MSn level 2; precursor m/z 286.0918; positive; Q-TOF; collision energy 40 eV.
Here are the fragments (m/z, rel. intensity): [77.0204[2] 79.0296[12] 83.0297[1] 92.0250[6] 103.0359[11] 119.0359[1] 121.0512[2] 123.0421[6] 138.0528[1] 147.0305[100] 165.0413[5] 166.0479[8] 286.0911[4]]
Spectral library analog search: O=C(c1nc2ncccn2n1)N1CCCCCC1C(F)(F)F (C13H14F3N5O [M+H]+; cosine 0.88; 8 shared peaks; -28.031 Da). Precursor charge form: [M+H]+. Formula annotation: C11H10F3N5O. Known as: 1-{[1,2,4]triazolo[1,5-a]pyrimidine-2-carbonyl}-3-(trifluoromethyl)pyrrolidine. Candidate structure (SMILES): O=C(c1nc2ncccn2n1)N1CCC(C(F)(F)F)C1.
